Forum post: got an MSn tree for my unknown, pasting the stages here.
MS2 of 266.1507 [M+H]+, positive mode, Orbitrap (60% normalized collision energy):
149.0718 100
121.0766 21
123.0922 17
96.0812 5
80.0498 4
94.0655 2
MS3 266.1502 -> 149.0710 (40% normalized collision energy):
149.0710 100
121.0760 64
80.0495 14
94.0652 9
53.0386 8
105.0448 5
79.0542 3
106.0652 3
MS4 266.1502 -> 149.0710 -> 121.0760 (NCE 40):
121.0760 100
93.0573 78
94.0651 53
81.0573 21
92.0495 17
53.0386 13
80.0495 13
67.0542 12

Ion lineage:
C13H20N3O3+ -(C5H11NO2)-> C8H9N2O+ -(CO)-> C7H9N2+
1. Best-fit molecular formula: C13H19N3O3
2. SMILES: O=C(Nc1ccc(C)nc1C)NC1(CO)CCOC1
